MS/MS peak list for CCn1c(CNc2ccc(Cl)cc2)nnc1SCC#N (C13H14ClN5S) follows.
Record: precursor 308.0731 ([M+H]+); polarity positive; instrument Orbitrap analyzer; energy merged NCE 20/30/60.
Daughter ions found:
169.054:100[C6H9N4S+] 181.054:45[C7H9N4S+] 140.026:39[C7H7ClN+] 129.035:34[C4H7N3S+] 114.012:23 308.073:20[C13H15ClN5S+] 101.004:14 98.006:10 141.023:8[C4H5N4S+] 128.027:4[C4H6N3S+] 154.043:2[C6H8N3S+] 105.057:2[C7H7N+] 83.990:2
